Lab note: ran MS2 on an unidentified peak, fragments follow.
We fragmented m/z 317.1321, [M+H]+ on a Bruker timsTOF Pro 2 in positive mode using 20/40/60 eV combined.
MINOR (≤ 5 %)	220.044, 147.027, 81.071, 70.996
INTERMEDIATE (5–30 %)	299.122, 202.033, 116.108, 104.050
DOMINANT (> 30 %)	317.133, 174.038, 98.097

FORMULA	C17H20N2O2S
SMILES	O=C(Cc1csc(-c2ccccc2)n1)N1CCCC(O)CC1
